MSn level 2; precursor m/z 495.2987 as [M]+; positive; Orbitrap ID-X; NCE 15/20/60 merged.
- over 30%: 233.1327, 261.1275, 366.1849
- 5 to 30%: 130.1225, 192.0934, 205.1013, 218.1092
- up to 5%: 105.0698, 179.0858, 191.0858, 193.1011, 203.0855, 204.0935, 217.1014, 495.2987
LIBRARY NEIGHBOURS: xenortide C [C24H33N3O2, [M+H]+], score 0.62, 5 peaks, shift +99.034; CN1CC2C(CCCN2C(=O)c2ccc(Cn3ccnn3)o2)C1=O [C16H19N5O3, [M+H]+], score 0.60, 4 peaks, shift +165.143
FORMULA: C33H39N2O2+
PRECURSOR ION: C33H39N2O2+
GROUPS: amide, quaternary ammonium, benzene ring
SMILES: Cc1ccc(-c2ccc3c(c2)C=C(C(=O)Nc2ccc(C[N+](C)(C)C4CCOCC4)cc2)CCC3)cc1
